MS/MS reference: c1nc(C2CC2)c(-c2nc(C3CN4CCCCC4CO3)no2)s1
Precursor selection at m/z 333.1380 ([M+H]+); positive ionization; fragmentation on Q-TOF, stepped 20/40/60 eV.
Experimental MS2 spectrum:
above 30% of base peak: 110.0974 140.1079 333.1400 | 5-30%: 97.0116 112.1131 124.0225 165.1035 | below 5%: 82.0663 152.0177
